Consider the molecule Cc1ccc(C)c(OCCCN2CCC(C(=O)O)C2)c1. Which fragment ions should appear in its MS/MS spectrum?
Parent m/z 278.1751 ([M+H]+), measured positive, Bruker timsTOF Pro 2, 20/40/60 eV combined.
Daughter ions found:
strong: m/z 128.0713 [C6H10NO2+] / 156.1026 [C8H14NO2+] / 278.1760 [C16H24NO3+]
medium: m/z 84.0807 [C5H10N+] / 105.0703 [C8H9+] / 110.0604 [C6H8NO+] / 135.0811 [C9H11O+] / 163.1123 [C11H15O+]
weak: m/z 82.0651 [C5H8N+] / 138.0918 [C8H12NO+]
Ion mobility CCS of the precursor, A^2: 167.2
